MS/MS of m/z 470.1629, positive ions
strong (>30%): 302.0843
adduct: [M+H]+
candidate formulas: C12H30Cl2FN9O3S (+0.6 ppm), C25H27NO6S (-0.6 ppm), C16H32ClF3N3O3PS (+2.9 ppm), C19H30Cl2F5NO2 (-3.7 ppm), C27H29Cl2NO2 (-4.1 ppm); 141 CHNOPSFCl formulas within 5 ppm
formula: C25H27NO6S
fragments: 302.0843 C16H16NO3S+
class: Quinolines and derivatives / Phenylquinolines
smiles: COC(=O)C1=C(C)NC2=C(C(=O)CC(c3cccs3)C2)C1c1ccc(OC)c(OC)c1OC
instrument: Orbitrap ID-X
collision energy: 15% (normalized)
